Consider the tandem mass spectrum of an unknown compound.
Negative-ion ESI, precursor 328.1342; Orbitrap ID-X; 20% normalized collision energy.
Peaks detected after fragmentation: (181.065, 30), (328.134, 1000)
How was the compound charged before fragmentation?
[M-H]-
What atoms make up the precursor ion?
C22H18NO2-
Which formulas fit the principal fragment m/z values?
181.065 C13H9O-
Interpret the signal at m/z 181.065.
C13H9O-
Loss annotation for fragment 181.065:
C9H9NO
Which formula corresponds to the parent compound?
C22H19NO2
Functional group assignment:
amide, ketone, benzene ring
What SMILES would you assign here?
CCc1ccccc1NC(=O)c1ccc(C(=O)c2ccccc2)cc1
